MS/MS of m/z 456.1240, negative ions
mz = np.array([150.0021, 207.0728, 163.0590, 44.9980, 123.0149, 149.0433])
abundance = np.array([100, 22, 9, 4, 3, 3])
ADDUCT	[M+HCOO]-
NEUTRAL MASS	411.1253
FORMULA	C21H21N3O4S
SMILES	CCCCC(=O)Nc1ccc(SCc2nnc(-c3ccc4c(c3)OCO4)o2)cc1
NAME	N-[4-({[5-(2H-1,3-BENZODIOXOL-5-YL)-1,3,4-OXADIAZOL-2-YL]METHYL}SULFANYL)PHENYL]PENTANAMIDE
INSTRUMENT	Orbitrap ID-X
COLLISION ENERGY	NCE 60%
